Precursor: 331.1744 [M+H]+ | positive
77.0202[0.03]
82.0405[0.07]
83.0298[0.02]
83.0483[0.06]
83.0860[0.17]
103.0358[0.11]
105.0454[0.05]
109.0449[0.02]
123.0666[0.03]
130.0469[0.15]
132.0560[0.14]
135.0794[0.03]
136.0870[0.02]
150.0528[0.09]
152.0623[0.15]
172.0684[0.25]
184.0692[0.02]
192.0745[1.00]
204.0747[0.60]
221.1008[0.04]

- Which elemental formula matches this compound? C15H21F3N4O
- Determine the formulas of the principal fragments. 204.0747 C8H9F3N3+; 192.0745 C7H9F3N3+; 172.0684 C7H8F2N3+
- Unsaturation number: 6
- Substructures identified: amide, trifluoromethyl
- Please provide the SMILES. O=C(NCc1nnc2n1CCC(C(F)(F)F)C2)C1CCCCC1
- Instrument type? Bruker timsTOF Pro 2
- Which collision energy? 60 eV
- CCS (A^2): 178.8
